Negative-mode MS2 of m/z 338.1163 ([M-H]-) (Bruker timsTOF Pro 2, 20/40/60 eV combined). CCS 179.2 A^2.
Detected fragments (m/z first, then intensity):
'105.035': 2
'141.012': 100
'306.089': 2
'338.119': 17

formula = C17H22ClNO4
fragments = 141.012 C7H6ClO-
rdbe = 7
smiles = COC(=O)C1(NC(=O)COc2ccc(Cl)cc2C)CCCCC1
